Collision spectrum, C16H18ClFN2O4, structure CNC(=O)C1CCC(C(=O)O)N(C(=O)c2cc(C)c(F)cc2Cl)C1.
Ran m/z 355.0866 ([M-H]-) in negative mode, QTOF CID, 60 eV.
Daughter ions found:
large (30-100%) at m/z 134.042, 162.036, 164.052, 176.051, 210.014.
medium (5-30%) at m/z 110.059, 149.023, 156.042.
CCS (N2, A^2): 177.1
